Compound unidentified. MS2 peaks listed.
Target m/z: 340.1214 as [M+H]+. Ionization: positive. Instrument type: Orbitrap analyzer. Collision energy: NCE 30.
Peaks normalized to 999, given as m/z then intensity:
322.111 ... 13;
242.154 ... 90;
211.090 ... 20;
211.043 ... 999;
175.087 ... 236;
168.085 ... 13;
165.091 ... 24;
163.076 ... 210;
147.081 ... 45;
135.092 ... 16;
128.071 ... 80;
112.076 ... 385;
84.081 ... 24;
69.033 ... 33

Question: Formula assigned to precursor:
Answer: C16H22NO5S+
Question: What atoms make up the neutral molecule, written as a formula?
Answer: C16H21NO5S
Question: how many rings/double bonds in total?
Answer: 7
Question: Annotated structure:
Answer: CC1C(C(=O)O)CCN1S(=O)(=O)c1ccc2c(c1)CC(C)(C)O2
